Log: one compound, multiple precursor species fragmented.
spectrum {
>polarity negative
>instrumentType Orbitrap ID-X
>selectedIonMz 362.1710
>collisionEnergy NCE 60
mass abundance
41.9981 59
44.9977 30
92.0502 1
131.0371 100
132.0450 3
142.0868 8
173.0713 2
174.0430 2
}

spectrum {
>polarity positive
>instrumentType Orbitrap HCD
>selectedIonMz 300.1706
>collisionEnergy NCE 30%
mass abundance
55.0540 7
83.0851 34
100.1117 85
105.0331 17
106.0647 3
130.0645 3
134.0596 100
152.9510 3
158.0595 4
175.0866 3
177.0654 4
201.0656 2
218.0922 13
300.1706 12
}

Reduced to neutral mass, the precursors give 317.1728 from 362.1710 as [M+HCOO]-; 317.1739 from 300.1706 as [M+H-H2O]+.
- So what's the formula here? C17H23N3O3
- Major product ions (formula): from the [M+HCOO]- precursor, 142.0868 C7H12NO2-; 41.9981 CNO-
- Give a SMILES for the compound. Cc1noc(-c2ccccc2)c1NC(=O)NC(C)(C)C(C)(C)O
- Name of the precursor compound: 3-(3-hydroxy-2,3-dimethylbutan-2-yl)-1-(3-methyl-5-phenyl-1,2-oxazol-4-yl)urea
